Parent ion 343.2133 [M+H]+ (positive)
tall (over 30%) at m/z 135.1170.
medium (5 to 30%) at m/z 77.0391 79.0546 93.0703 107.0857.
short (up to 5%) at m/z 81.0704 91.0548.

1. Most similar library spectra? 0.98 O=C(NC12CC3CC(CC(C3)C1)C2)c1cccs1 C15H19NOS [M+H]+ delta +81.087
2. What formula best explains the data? C19H26N4O2
3. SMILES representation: O=C(Nc1cn[nH]c1)C1CCCN1C(=O)C12CC3CC(CC(C3)C1)C2
4. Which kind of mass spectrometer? Bruker timsTOF Pro 2
5. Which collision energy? 60 eV
6. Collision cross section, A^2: 195.9
